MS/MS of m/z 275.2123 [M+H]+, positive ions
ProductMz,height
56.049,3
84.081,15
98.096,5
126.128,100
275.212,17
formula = C17H26N2O
smiles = CCCN1CCCCC1C(=O)Nc1c(C)cccc1C
name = Ropivacaine
instrument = Orbitrap ID-X
collision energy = stepped or merged NCE 20/30/60
